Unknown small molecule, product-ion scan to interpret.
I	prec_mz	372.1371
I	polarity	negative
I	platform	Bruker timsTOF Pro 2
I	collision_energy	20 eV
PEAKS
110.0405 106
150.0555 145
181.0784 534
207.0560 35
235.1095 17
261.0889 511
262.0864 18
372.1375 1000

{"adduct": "[M-H]-", "neutral_mass": "373.1438", "precursor_ion": "C19H19FN3O4-", "fragments": "261.0889 C13H13N2O4-, 181.0784 C9H10FN2O-, 150.0555 C8H8NO2-, 110.0405 C6H5FN-", "formula": "C19H20FN3O4", "rdbe": "11", "groups": "amide; imide; benzene ring; aryl fluoride", "smiles": "CN(CC(=O)Nc1cccc(F)c1)C(=O)CN1C(=O)C2CC=CCC2C1=O"}
